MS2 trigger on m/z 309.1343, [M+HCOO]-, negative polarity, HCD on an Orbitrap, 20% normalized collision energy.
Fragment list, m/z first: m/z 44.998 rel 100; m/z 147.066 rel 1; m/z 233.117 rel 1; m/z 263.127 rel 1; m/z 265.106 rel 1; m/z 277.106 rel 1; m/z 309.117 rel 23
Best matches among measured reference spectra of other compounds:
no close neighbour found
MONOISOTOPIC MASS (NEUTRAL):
264.1362
Formulas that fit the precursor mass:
C15H20O4 (-0.2 ppm), C10H21ClN4O2 (+3.0 ppm), C12H21FO5 (-4.6 ppm); 8 CHNOPSFCl formulas within 5 ppm
Candidate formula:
C15H20O4
Any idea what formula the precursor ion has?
C16H21O6-
Class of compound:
Lipids and lipid-like molecules > Prenol lipids > Terpene lactones
State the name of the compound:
tatridin B
Report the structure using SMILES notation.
C=C1CC2OC(=O)C(=C)C2C(O)C=C(C)CCC1O
